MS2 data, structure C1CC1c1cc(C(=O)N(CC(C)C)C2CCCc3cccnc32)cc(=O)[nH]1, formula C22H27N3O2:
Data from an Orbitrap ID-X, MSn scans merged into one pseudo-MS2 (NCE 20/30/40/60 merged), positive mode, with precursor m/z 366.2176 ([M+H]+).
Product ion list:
above 30% of base peak at m/z 89.0386, 117.0573, 132.0807.
5-30% at m/z 90.0464, 115.0542, 130.0651, 133.0760, 161.0709, 179.0816, 235.1441.
below 5% at m/z 63.0229, 77.0386, 78.0338, 79.0542, 95.0491, 135.0678.
